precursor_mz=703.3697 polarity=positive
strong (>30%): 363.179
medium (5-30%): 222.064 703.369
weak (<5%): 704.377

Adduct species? [2M+Na]+. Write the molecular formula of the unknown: C19H24N4O2. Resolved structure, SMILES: Cn1cc(-c2ccccc2)c(NC(=O)N2CCOCC2C2CCC2)n1. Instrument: Bruker timsTOF Pro 2. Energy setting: stepped 20/40/60 eV. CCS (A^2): 275.7.
